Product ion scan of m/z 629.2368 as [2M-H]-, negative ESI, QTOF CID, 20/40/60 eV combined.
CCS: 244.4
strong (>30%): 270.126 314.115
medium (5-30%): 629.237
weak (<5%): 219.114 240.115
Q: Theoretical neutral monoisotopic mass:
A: 315.1219
Q: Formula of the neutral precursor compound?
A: C16H17N3O4
Q: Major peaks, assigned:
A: 314.115 C16H16N3O4-, 270.126 C15H16N3O2-, 240.115 C14H14N3O-
Q: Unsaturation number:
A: 10
Q: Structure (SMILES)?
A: O=C(O)c1ccn(-c2cccc(CNC(=O)C3CCOC3)c2)n1
